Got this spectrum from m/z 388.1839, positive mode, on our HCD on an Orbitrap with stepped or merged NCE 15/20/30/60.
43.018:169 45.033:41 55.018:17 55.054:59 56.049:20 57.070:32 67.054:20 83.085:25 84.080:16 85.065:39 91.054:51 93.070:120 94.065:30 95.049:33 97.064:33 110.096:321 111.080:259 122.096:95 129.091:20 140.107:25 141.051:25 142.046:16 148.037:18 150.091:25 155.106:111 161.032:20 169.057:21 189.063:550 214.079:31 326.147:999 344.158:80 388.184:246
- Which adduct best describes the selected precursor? [M+H]+
- Empirical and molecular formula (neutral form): C18H24F3N3O3
- Major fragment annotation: 326.147 C16H19F3N3O+; 189.063 C8H8F3N2+; 110.096 C7H12N+
- Annotated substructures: amide, piperidine, pyrazole, trifluoromethyl
- Structure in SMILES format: CC1(C2CCCN(C(=O)Cn3nc(C(F)(F)F)c4c3CCC4)C2)OCCO1
